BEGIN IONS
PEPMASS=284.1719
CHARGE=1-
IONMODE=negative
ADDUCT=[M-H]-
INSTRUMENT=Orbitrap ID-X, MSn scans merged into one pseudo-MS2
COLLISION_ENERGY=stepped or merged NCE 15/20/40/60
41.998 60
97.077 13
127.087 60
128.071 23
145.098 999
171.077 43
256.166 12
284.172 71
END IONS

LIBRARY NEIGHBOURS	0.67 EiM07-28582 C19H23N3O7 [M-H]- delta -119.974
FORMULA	C12H23N5O3
FRAGMENTS	171.077 C7H11N2O3-, 145.098 C6H13N2O2-, 127.087 C6H11N2O-, 41.998 CNO-
NAME	DiZPK
SMILES	CC1(CCCNC(=O)NCCCCC(N)C(=O)O)N=N1
